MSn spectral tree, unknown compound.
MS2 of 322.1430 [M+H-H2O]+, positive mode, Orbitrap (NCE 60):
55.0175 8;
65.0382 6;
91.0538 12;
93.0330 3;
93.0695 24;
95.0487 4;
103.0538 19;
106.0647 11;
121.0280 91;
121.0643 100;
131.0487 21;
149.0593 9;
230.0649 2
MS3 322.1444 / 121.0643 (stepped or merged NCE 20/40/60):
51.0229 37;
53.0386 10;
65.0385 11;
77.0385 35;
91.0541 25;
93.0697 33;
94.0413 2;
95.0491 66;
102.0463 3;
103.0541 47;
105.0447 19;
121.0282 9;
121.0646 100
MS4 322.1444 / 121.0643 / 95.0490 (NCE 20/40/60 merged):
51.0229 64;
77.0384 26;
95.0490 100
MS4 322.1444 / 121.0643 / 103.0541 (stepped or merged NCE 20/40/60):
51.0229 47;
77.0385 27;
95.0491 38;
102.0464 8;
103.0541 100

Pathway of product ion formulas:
C20H20NO3+, minus C12H11NO2 gives C8H9O+, minus C2H2 gives C6H7O+
C20H20NO3+, minus C12H11NO2 gives C8H9O+, minus H2O gives C8H7+
MolecularFormula: C20H21NO4
Library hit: N-[2-(1-benzofuran-2-yl)-2-hydroxypropyl]-2-ethoxybenzamide
Which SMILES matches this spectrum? CCOc1ccccc1C(=O)NCC(C)(O)c1cc2ccccc2o1
